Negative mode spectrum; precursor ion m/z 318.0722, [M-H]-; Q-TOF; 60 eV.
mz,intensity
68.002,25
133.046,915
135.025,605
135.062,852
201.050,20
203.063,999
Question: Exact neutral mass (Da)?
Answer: 319.0791
Question: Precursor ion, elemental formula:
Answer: C15H13FN3O2S-
Question: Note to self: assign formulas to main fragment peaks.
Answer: 135.062 C9H8F-; 135.025 C8H4FO-; 133.046 C9H6F-
Question: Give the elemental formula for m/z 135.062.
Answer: C9H8F-
Question: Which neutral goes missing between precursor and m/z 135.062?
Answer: C6H5N3O2S
Question: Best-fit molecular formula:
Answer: C15H14FN3O2S
Question: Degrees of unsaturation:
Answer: 10
Question: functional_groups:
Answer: amide, benzene ring, thiazole, aryl fluoride
Question: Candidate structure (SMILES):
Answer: NC(=O)Cc1csc(NC(=O)C2(c3ccc(F)cc3)CC2)n1
